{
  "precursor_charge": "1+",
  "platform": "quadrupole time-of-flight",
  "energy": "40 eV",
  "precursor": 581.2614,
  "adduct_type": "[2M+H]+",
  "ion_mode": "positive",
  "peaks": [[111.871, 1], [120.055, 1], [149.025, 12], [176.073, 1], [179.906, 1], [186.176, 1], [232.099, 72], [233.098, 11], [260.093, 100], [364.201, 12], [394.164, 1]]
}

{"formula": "C15H18N2O4", "fragments": "260.093 C14H14NO4+; 149.025 C8H5O3+", "smiles": "CNC(=O)C1CCCCN1C(=O)c1ccc(C(=O)O)cc1"}
